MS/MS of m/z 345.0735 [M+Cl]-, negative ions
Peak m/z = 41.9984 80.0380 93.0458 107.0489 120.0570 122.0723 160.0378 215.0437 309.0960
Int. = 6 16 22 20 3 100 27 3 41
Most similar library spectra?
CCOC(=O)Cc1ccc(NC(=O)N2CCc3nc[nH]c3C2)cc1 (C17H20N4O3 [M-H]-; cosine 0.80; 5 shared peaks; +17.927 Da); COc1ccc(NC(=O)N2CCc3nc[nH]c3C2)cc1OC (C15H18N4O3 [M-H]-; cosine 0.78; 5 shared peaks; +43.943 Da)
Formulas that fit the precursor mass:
C14H13F3N4O (-0.2 ppm), C14H21F3S2 (+1.4 ppm), C9H19FN6OS2 (-1.6 ppm), C10H15N8O2P (-4.7 ppm); 25 CHNOPSFCl formulas within 5 ppm
What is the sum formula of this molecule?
C14H13F3N4O
Fragment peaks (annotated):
309.0960 C14H12F3N4O-; 160.0378 C7H5F3N-; 122.0723 C6H8N3-; 107.0489 C5H5N3-; 93.0458 C5H5N2-
RDB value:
9
Chemical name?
N-[2-(TRIFLUOROMETHYL)PHENYL]-1H,4H,5H,6H,7H-IMIDAZO[4,5-C]PYRIDINE-5-CARBOXAMIDE
SMILES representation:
O=C(Nc1ccccc1C(F)(F)F)N1CCc2nc[nH]c2C1
Which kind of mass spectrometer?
Orbitrap ID-X, MSn scans merged into one pseudo-MS2
Collision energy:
stepped or merged NCE 15/20/40/60
